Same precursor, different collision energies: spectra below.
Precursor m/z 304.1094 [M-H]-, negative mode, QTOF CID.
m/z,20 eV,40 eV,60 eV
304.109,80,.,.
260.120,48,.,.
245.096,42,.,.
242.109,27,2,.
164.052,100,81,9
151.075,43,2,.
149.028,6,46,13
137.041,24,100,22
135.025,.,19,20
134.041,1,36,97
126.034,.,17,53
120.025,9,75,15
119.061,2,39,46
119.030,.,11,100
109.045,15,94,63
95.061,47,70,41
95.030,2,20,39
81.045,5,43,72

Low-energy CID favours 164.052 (C9H7FNO-), whereas high-energy CID favours 119.030 (C8H4F-).
1. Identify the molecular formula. C15H16FN3O3
2. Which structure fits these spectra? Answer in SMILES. Cc1cc(C(=O)N(CC(=O)O)Cc2ccc(F)cc2)n(C)n1
3. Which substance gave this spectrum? 2-[1-(1,3-dimethyl-1H-pyrazol-5-yl)-N-[(4-fluorophenyl)methyl]formamido]acetic acid
